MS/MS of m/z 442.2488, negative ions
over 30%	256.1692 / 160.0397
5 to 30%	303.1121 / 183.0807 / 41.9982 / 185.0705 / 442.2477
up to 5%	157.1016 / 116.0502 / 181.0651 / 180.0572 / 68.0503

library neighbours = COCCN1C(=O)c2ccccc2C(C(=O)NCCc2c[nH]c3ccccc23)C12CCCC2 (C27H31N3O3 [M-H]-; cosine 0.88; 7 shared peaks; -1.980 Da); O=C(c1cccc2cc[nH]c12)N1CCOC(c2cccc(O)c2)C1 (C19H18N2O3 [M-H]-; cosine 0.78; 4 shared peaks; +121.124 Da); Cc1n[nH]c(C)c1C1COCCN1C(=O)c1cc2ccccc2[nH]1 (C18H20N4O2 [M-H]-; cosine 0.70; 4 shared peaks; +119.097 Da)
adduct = [M-H]-
formula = C28H33N3O2
precursor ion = C28H32N3O2-
fragments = 303.1121 C19H15N2O2-, 256.1692 C17H22NO-, 183.0807 C13H11O-, 160.0397 C9H6NO2-, 41.9982 CNO-
diagnostic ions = 41.9982 = cyanate
smiles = CCCCN1C(=O)c2ccccc2C(C(=O)NCCc2c[nH]c3ccccc23)C12CCCC2
name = EiM08-30567
instrument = Orbitrap ID-X, MSn scans merged into one pseudo-MS2
collision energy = stepped or merged NCE 20/30/40/60
